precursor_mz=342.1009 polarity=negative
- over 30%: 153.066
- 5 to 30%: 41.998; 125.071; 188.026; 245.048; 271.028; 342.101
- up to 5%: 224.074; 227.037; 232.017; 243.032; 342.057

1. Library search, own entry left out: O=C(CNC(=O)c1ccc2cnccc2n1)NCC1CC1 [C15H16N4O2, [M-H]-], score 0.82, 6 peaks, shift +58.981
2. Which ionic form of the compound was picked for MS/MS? [M-H]-
3. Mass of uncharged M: 343.1088
4. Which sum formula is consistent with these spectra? C18H18ClN3O2
5. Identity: 2-{[5-(4-chlorophenyl)pyridin-3-yl]formamido}-N-(cyclopropylmethyl)acetamide
6. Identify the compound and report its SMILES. O=C(CNC(=O)c1cncc(-c2ccc(Cl)cc2)c1)NCC1CC1
7. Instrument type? Orbitrap ID-X
8. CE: NCE 30
